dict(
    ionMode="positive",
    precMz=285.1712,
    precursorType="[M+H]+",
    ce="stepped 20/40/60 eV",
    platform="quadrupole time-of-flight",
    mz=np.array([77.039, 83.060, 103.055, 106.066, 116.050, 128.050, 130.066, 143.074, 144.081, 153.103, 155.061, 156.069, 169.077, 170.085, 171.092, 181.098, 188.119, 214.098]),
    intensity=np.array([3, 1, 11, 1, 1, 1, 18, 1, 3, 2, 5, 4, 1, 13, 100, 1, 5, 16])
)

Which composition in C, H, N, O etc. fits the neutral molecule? C16H20N4O
Deduced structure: Cn1ccnc1C(NC(=O)NCC1CC1)c1ccccc1
